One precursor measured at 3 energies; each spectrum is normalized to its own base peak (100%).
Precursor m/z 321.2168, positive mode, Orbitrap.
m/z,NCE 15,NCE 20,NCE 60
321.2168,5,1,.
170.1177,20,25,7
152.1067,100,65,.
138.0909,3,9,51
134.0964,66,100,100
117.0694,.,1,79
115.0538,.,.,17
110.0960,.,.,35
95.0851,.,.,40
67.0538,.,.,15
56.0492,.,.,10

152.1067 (C9H14NO+) is most intense at low collision energy but is overtaken by 134.0964 (C9H12N+) at high collision energy.
1. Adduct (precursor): [M+H]+
2. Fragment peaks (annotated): 170.1177 C9H16NO2+; 152.1067 C9H14NO+; 138.0909 C8H12NO+; 134.0964 C9H12N+; 117.0694 C9H9+; 115.0538 C9H7+; 110.0960 C7H12N+; 95.0851 C7H11+
3. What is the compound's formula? C18H28N2O3
4. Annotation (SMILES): COC(C1CCCN1)C(C)C(=O)NC(C)C(O)c1ccccc1
5. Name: Dap-NE
